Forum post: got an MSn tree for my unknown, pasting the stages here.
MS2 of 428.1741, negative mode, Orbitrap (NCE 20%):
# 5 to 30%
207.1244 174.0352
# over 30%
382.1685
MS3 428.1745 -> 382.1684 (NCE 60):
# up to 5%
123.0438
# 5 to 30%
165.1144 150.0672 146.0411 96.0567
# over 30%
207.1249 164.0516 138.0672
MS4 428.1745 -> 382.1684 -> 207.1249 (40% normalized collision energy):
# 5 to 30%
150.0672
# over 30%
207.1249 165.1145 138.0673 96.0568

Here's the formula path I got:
C21H23FN5O4- -(CH2O2)-> C20H21FN5O2- -(C10H6FNO)-> C10H15N4O-
ADDUCT	[M+HCOO]-
FORMULA	C20H22FN5O2
SMILES	CC(=O)Nc1cn[nH]c1C1CCCN(C(=O)Cc2c[nH]c3cc(F)ccc23)C1
